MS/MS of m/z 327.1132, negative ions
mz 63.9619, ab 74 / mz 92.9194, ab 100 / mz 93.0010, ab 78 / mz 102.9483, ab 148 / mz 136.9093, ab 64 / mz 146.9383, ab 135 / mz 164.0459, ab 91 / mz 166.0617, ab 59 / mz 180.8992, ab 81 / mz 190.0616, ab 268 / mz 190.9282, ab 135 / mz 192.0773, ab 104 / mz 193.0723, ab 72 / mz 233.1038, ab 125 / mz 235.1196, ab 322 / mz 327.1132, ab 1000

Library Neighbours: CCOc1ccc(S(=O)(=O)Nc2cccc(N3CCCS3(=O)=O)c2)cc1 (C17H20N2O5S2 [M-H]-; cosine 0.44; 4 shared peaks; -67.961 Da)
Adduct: [M-H]-
Formula: C13H20N4O4S
Fragments: 235.1196 C11H15N4O2-; 233.1038 C11H13N4O2-; 192.0773 C9H10N3O2-; 190.0616 C9H8N3O2-; 164.0459 C7H6N3O2-
Groups: sulfonamide; pyrrolidine; pyrimidine
Smiles: CCS(=O)(=O)N1CC2CN(c3cc(=O)n(C)c(=O)[nH]3)CC2C1
Instrument: Orbitrap ID-X
Collision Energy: NCE 20/60 merged
